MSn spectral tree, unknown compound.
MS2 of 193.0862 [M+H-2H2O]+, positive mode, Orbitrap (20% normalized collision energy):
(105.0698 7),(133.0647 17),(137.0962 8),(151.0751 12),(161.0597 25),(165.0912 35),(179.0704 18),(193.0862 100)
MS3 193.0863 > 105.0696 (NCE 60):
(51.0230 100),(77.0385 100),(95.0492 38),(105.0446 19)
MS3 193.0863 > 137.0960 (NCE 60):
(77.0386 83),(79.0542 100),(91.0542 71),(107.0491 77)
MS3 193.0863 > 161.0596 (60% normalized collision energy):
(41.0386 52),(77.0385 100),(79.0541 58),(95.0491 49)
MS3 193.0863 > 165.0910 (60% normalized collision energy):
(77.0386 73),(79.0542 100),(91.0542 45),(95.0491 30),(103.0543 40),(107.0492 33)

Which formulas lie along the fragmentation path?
C11H13O3+ -(C2O2)-> C9H13O+
C11H13O3+ -(CH4O)-> C10H9O2+
C11H13O3+ -(CO)-> C10H13O2+
Best-fit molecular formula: C11H16O5. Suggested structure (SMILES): COc1cc(=O)oc(C(C)C(C)O)c1CO. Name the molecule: (7S,8R)-(-)-Chlamydospordiol.
